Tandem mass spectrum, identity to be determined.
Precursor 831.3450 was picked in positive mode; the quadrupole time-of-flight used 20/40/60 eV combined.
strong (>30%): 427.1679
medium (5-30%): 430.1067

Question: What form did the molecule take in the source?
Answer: [2M+Na]+
Question: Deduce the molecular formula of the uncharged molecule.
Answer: C21H28N2O4S
Question: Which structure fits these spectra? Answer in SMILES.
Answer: COc1cc(C)c(S(=O)(=O)NCc2ccccc2CN2CCC(O)C2)c(C)c1
